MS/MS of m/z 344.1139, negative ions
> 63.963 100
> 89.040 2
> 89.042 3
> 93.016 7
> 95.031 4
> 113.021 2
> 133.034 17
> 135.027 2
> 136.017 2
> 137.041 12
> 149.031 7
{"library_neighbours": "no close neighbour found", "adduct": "[M-H]-", "candidate_formulas": "C16H21F2NO3S (+0.5 ppm), C17H14F3N5 (+3.0 ppm), C16H18F3NO4 (+6.9 ppm); 66 CHNOPSFCl formulas within 10 ppm", "formula": "C16H21F2NO3S", "fragments": "133.034 C5H9O2S-, 63.963 O2S-", "smiles": "CC(NC(=O)CCS(=O)(=O)C1CCCC1)c1ccc(F)cc1F", "instrument": "Bruker timsTOF Pro 2", "collision_energy": "60 eV", "ccs": "175.4"}
